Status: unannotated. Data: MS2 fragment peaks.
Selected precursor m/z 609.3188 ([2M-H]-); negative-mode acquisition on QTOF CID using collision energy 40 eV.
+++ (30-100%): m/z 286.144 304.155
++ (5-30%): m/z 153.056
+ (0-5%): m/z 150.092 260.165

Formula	C17H23NO4
Smiles	CCOCc1cccc(NC(=O)C2CCC(C(=O)O)CC2)c1
Name	(1r,4r)-4-{[3-(ethoxymethyl)phenyl]carbamoyl}cyclohexane-1-carboxylic acid
